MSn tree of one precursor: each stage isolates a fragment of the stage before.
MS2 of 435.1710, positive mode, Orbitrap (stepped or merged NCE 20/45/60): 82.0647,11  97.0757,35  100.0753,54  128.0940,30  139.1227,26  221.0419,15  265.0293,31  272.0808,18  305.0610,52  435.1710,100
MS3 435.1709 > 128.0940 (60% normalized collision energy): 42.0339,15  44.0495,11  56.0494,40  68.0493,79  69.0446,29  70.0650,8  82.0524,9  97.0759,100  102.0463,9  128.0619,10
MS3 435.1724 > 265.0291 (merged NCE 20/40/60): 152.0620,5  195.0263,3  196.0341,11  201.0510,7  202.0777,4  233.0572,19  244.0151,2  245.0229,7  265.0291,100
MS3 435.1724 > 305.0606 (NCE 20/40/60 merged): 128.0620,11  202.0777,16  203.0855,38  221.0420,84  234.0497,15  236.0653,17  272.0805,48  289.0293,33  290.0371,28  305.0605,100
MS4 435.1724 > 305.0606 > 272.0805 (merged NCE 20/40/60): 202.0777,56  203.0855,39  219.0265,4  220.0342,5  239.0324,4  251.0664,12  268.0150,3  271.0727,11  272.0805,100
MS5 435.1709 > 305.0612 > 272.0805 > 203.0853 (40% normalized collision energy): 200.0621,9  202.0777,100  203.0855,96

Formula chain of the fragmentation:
C23H26F3N2OS+ -(C17H14F3S)-> C6H12N2O+
C23H26F3N2OS+ -(C9H18N2O)-> C14H8F3S+
C23H26F3N2OS+ -(C6H14N2O)-> C17H12F3S+ -(HS)-> C17H11F3+
1. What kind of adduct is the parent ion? [M+H]+
2. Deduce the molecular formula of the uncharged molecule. C23H25F3N2OS
3. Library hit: Flupenthixol
4. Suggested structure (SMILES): c12ccccc1C(=CCCN1CCN(CCO)CC1)c1cc(C(F)(F)F)ccc1S2
